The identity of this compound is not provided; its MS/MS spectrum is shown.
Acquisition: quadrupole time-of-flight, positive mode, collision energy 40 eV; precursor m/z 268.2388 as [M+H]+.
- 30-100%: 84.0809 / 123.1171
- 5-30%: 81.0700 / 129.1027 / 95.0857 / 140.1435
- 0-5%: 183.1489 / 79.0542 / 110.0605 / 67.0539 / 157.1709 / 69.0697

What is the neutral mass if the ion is [M+H]+? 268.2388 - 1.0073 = 267.2315 Da.
2 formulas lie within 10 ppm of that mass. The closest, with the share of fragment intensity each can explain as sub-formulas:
C15H29N3O +1.7 ppm, 100%
C8H26FN9 +7.5 ppm, 2%
The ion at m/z 123.1171 discriminates the candidates: C15H29N3O gives C9H15+, while C8H26FN9 offers no subformula.
Looks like C15H29N3O is the answer: fragments fit, +1.7 ppm, RDBE 3.
What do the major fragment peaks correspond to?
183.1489 C10H19N2O+, loss of C5H11N
140.1435 C9H18N+, loss of C6H12N2O
129.1027 C6H13N2O+, loss of C9H17N
123.1171 C9H15+, loss of C6H15N3O
95.0857 C7H11+, loss of C8H19N3O
84.0809 C5H10N+, loss of C10H20N2O; tetrahydropyridinium (piperidine type)
81.0700 C6H9+, loss of C9H21N3O
Fragment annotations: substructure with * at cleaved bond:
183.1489 *C(=O)NC1CC(C)(C)NC(C)(C)C1
140.1435 *C1CC(C)(C)NC(C)(C)C1
129.1027 *NC(=O)NC1CCCC1
84.0809 *NC1CCCC1
The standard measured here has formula C15H29N3O and structure CC1(C)CC(NC(=O)NC2CCCC2)CC(C)(C)N1.
